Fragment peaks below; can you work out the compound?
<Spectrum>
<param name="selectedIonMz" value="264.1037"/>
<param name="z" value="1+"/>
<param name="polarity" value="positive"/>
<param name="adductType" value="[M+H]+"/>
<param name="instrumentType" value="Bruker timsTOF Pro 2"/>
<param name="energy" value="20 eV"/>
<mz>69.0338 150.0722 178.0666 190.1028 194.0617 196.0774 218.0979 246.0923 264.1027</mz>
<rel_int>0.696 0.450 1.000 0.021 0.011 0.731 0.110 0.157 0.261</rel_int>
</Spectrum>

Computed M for [M+H]+: 264.1037 - 1.0073 = 263.0964
19 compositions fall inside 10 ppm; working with C14H14FNO3 (+2.5 ppm; RDBE 8).
How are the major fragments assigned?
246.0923 C14H13FNO2+, loss of water (H2O)
196.0774 C10H11FNO2+, loss of C4H4O
178.0666 C10H9FNO+, loss of C4H6O2
150.0722 C9H9FN+, loss of C5H6O3
69.0338 C4H5O+, loss of C10H10FNO2
Proposed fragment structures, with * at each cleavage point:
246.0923 *C(=O)C1Cc2cc(F)ccc2N(C(=O)C2CC2)C1
196.0774 *N1CC(C(=O)O)Cc2cc(F)ccc21
150.0722 *C1Cc2cc(F)ccc2N(*)C1
69.0338 *C(=O)C1CC1
Our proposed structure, c1(F)ccc2c(c1)CC(C(=O)O)CN2C(=O)C1CC1, matches the formula C14H14FNO3.
